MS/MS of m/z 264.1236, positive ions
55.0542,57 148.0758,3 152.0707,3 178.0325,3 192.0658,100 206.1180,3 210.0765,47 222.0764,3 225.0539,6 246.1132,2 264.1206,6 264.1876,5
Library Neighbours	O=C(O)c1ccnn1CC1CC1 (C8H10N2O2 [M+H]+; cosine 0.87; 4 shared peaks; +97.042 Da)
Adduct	[M+H]+
Neutral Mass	263.1158
Candidate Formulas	C7H17N7O2S (-0.5 ppm), C14H17NO4 (+2.1 ppm), C11H18FNO5 (-2.2 ppm), C12H19F2NOS (+3.0 ppm); 6 CHNOPSFCl formulas within 5 ppm
Formula	C14H17NO4
Fragments	210.0765 C10H12NO4+; 192.0658 C10H10NO3+; 55.0542 C4H7+
Groups	carboxylic acid; amide; benzene ring
Smiles	Cc1ccc(C(=O)O)cc1NC(=O)COCC1CC1
Instrument	Orbitrap ID-X
Collision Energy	NCE 15%
